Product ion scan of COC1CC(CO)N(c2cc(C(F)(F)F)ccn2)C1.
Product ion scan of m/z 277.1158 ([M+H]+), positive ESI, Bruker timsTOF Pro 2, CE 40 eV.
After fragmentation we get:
Tall [30-100%]: m/z 201.0639	187.0484	227.0798	146.0218	189.0638	175.0484
Medium [5-30%]: m/z 245.0902	219.0741	200.0614	163.0483	199.0484	186.0495
CCS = 156.4
